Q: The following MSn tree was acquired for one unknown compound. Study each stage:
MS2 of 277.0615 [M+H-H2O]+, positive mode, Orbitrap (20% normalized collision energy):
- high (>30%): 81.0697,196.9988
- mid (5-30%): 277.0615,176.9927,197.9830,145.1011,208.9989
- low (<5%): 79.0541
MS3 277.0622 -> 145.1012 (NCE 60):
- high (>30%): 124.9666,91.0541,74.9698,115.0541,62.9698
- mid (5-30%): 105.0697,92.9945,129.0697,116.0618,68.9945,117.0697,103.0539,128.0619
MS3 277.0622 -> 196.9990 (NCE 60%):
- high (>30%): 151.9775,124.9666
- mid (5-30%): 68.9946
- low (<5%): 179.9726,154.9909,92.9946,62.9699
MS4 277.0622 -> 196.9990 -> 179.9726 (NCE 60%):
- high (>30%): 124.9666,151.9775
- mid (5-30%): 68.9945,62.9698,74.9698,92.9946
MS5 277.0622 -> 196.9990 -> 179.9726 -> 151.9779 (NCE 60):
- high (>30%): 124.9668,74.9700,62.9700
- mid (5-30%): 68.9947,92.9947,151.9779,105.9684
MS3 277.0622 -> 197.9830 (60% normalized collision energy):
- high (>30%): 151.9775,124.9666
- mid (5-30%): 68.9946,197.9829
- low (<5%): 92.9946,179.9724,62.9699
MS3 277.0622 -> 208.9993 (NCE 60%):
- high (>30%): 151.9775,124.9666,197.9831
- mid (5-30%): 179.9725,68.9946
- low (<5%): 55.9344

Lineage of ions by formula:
C11H12F3N2OS+ -(C6H8)-> C5H4F3N2OS+ -(H3N)-> C5HF3NOS+ -(CO)-> C4HF3NS+
C11H12F3N2OS+ -(C5H8)-> C6H4F3N2OS+
FORMULA	C11H13F3N2O2S
NAME	N-[(1-hydroxycyclopentyl)methyl]-5-(trifluoromethyl)-1,3-thiazole-4-carboxamide
SMILES	C1CCCC1(O)CNC(=O)c1ncsc1C(F)(F)F
